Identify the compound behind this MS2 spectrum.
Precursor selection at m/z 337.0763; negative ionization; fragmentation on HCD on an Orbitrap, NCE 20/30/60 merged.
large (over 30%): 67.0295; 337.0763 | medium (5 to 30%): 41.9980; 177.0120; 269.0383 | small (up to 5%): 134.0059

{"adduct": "[M-H]-", "fragments": "269.0383 C14H9N2O2S-, 177.0120 C8H5N2OS-, 67.0295 C3H3N2-", "diagnostic_ions": "41.9980 = cyanate", "formula": "C17H14N4O2S", "smiles": "O=C(NCC(c1ccco1)n1cccn1)c1ccc2ncsc2c1"}
